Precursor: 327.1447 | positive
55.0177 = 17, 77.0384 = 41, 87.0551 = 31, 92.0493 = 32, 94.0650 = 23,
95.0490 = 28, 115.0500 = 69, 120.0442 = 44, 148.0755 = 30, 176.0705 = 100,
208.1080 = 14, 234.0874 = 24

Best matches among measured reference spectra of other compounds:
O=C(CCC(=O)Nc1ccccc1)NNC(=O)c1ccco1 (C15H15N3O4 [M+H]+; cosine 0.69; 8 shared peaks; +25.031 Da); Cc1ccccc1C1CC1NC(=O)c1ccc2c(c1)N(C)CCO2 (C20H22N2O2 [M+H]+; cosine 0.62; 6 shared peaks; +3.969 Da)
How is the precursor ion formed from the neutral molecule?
[M+H]+
From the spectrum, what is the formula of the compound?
C17H18N4O3
Major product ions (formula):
176.0705 C10H10NO2+; 120.0442 C7H6NO+; 115.0500 C4H7N2O2+
Which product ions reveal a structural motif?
77.0384 = phenyl
Index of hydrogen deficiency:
11
Q: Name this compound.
2-(4-anilino-4-oxobutanoyl)-N-phenylhydrazinecarboxamide
SMILES:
O=C(CCC(=O)Nc1ccccc1)NNC(=O)Nc1ccccc1
MS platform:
Orbitrap ID-X, MSn scans merged into one pseudo-MS2
Collision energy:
stepped or merged NCE 15/20/40/60
